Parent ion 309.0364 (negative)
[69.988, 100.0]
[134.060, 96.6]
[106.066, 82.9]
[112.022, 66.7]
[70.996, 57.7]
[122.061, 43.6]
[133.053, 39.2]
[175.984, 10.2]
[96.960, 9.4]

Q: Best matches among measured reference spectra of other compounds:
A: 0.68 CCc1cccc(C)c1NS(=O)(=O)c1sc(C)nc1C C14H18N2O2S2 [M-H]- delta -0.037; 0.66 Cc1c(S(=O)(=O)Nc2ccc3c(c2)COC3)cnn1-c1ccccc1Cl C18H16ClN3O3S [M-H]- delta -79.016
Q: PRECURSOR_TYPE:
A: [M-H]-
Q: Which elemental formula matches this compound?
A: C13H14N2O3S2
Q: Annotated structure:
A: Cc1nc(C)c(S(=O)(=O)Nc2ccc3c(c2)COC3)s1
Q: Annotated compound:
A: N-(1,3-dihydro-2-benzofuran-5-yl)-2,4-dimethyl-1,3-thiazole-5-sulfonamide
Q: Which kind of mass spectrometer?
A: Orbitrap ID-X
Q: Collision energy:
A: 60% (normalized)
